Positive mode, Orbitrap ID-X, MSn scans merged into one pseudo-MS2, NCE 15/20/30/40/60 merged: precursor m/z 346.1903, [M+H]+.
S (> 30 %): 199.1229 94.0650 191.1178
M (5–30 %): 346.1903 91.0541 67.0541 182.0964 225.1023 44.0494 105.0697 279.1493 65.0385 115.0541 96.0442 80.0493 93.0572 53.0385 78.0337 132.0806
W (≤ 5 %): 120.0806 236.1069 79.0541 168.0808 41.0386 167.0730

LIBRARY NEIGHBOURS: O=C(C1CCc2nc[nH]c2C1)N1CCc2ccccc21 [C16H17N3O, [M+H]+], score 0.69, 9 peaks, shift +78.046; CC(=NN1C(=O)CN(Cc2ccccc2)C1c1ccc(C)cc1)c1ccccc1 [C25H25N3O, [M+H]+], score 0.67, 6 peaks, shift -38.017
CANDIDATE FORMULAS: C12H29F2N5S2 (-0.6 ppm), C9H28ClN9OS (+1.2 ppm), C11H25F2N5O5 (+1.9 ppm), C22H23N3O (-3.2 ppm); 17 CHNOPSFCl formulas within 5 ppm
FORMULA: C22H23N3O
PRECURSOR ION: C22H24N3O+
SMILES: Cc1ccc(NC(=O)N2CCn3cccc3C2c2ccccc2)cc1C
